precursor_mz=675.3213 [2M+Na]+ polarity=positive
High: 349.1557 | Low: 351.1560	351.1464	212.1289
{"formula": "C16H26N2O3S", "smiles": "COC(C)CS(=O)(=O)Nc1cccc(N2CCCCCC2)c1", "instrument": "Bruker timsTOF Pro 2", "collision_energy": "stepped 20/40/60 eV", "ccs": "261.9"}
